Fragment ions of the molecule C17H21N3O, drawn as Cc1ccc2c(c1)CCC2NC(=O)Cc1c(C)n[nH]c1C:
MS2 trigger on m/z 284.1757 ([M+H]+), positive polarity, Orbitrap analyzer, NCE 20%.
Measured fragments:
ProductMz,rel_int,Ion
109.076,5,C6H9N2+
131.085,34,C10H11+
137.071,3,C7H9N2O+
154.097,13,C7H12N3O+
284.176,100,C17H22N3O+
